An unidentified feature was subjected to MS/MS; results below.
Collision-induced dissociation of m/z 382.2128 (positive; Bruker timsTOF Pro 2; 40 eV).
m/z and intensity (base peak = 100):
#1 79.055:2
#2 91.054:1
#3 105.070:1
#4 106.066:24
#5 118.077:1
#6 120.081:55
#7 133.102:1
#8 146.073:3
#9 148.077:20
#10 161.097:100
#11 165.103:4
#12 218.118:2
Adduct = [M+H]+
Neutral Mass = 381.2052
Precursor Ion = C22H28N3O3+
Fragments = 161.097 C11H13O+; 120.081 C8H10N+; 106.066 C7H8N+
Formula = C22H27N3O3
Rdbe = 11
Groups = amide, benzene ring
Smiles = CNC(=O)C(NC(=O)CNC(=O)c1ccc(C(C)(C)C)cc1)c1ccccc1
Name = 2-{2-[(4-tert-butylphenyl)formamido]acetamido}-N-methyl-2-phenylacetamide
